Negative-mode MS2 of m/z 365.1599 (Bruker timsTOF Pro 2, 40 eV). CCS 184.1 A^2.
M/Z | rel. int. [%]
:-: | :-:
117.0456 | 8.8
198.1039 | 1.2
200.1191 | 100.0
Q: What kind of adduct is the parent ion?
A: [M-H]-
Q: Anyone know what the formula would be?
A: C18H21F3N4O
Q: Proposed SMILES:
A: FC(F)(F)C1CC(NC(=O)N2CCCCC2c2nc3ccccc3[nH]2)C1
